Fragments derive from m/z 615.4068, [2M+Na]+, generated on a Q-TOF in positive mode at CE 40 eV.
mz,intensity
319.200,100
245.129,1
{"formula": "C16H28N2O3"}
